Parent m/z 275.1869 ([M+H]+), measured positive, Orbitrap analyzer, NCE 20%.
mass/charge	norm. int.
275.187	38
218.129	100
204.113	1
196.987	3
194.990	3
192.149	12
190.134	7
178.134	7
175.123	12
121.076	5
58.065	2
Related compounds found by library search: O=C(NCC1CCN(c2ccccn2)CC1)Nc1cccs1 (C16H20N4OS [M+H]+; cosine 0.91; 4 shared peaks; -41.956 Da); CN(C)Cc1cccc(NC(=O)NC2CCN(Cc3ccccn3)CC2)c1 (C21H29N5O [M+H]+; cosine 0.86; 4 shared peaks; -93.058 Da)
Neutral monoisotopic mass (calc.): 274.1794
Anyone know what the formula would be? C15H22N4O
Molecular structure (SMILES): Cc1cccc(N2CCC(NC(=O)NC3CC3)CC2)n1
